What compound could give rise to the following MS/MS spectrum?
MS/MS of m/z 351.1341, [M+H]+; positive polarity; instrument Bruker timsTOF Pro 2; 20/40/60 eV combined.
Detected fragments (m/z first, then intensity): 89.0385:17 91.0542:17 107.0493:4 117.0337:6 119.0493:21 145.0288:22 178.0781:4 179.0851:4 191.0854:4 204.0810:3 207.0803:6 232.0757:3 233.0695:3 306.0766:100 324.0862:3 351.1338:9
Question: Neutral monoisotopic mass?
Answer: 350.1267
Question: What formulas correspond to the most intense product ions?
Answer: 306.0766 C18H12NO4+; 145.0288 C9H5O2+; 119.0493 C8H7O+
Question: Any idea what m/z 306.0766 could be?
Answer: C18H12NO4+
Question: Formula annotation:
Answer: C20H18N2O4
Question: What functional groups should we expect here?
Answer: amide, benzene ring
Question: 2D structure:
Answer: c1ccc2c(=O)oc(C(=O)NCc3cccc(C(=O)NCC)c3)cc2c1
